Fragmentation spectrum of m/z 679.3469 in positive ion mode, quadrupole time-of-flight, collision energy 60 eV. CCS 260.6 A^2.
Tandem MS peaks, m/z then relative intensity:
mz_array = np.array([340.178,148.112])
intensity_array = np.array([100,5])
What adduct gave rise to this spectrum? [2M+H]+
What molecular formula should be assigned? C18H21N5O2
Peak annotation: 340.178 C18H22N5O2+, 148.112 C10H14N+
Top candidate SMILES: Cn1cnc2[nH]c(=O)cc(C(=O)NCc3cnccc3C(C)(C)C)c21
Compound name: N-[(4-tert-butylpyridin-3-yl)methyl]-1-methyl-5-oxo-1H,4H,5H-imidazo[4,5-b]pyridine-7-carboxamide
